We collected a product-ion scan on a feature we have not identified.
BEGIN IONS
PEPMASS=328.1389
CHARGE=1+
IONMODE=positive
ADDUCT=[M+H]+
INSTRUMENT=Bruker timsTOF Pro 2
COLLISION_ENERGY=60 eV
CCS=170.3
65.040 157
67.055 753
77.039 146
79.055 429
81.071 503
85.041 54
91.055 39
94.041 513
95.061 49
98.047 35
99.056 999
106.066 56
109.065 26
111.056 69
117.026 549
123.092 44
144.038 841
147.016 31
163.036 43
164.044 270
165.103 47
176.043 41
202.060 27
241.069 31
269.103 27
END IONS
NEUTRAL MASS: 327.1307
PRECURSOR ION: C14H17F3N5O+
FORMULA: C14H16F3N5O
SMILES: C1CC(Cc2nnc(C)o2)CC1Nc1nccc(C(F)(F)F)n1
